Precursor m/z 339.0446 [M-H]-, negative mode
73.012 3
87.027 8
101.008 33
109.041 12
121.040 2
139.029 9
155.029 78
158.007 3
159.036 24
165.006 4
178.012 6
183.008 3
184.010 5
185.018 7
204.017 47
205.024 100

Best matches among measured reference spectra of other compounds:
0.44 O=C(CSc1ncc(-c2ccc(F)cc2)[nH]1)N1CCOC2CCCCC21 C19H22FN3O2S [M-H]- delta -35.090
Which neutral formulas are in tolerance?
C15H14F2N2OS2 (+0.9 ppm), C20H8F4O (+2.2 ppm), C13H18ClFO5S (-8.5 ppm); 122 CHNOPSFCl formulas within 10 ppm
Which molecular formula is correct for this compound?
C15H14F2N2OS2
Inferred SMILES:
Cc1cc(-c2csc(NC(=O)C3CCSC3)n2)c(F)cc1F
Instrument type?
Bruker timsTOF Pro 2
Which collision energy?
60 eV
CCS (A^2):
181.4
